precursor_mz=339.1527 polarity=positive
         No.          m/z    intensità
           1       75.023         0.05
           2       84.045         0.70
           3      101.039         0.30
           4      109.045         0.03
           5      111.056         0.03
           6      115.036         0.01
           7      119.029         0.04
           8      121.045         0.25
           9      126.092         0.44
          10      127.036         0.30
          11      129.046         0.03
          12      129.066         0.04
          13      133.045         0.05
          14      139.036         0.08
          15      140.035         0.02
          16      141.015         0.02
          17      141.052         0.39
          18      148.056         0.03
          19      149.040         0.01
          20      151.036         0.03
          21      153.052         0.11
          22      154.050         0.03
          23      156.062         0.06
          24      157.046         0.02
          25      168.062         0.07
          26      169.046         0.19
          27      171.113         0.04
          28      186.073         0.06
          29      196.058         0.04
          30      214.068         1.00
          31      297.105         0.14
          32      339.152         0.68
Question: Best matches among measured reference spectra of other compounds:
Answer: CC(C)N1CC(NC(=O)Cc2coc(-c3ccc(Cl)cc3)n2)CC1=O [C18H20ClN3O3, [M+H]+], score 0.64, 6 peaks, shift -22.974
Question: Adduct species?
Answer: [M+H]+
Question: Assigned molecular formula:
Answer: C17H20F2N2O3
Question: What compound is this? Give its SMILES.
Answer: CC(C)N1C(=O)CCC1C(=O)NC1(c2c(F)cccc2F)COC1
Question: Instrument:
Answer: Bruker timsTOF Pro 2
Question: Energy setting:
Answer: 20/40/60 eV combined
Question: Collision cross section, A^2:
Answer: 177.1
